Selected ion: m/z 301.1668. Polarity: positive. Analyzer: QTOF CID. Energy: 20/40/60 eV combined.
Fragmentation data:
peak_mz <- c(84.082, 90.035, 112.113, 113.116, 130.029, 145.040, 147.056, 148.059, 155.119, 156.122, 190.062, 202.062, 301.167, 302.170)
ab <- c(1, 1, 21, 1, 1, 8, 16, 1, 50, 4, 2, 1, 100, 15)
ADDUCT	[M+H]+
NEUTRAL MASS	300.1586
PRECURSOR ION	C16H21N4O2+
FORMULA	C16H20N4O2
RDBE	9
GROUPS	amide; secondary amine; benzene ring; piperidine; pyrimidine
SMILES	O=C(NCCC1CCNCC1)c1nc2ccccc2c(=O)[nH]1
